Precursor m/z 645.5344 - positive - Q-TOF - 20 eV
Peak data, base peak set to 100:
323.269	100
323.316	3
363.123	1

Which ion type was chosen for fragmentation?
[2M+H]+
Formula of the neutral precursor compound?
C19H34N2O2
Can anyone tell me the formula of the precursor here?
C38H69N4O4+
How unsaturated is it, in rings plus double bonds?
4
